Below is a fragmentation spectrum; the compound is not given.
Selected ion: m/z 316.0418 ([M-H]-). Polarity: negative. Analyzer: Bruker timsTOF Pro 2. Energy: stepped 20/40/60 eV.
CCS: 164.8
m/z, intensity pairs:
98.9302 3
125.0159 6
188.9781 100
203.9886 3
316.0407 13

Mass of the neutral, [M-H]- basis: 316.0418 + 1.0073 = 317.0491 Da
10 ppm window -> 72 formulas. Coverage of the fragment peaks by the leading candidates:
C13H16ClNO4S +0.7 ppm, 100%
C7H8F5N7S +2.7 ppm, 97%
C10H17ClFNO5S -2.9 ppm, 100%
C8H17Cl2N5O2S +3.4 ppm, 100%
C7H17ClN5O3PS +3.9 ppm, 100%
While C13H16ClNO4S and C8H17Cl2N5O2S explain an equal share of the peaks, the assignment goes to C13H16ClNO4S (+0.7 ppm, RDBE 6).
Here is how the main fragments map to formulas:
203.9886 C7H7ClNO2S-, loss of C6H8O2
188.9781 C7H6ClO2S-, loss of C6H9NO2
125.0159 C7H6Cl-, loss of C6H9NO4S
Fragmentation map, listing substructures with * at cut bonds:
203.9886 *N(*)S(=O)(=O)c1cc(C)ccc1Cl
188.9781 *S(=O)(=O)c1cc(C)ccc1Cl
125.0159 *c1cc(C)ccc1Cl
Best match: Cc1ccc(Cl)c(S(=O)(=O)N2CCCC2(C)C(=O)O)c1 [C13H16ClNO4S]
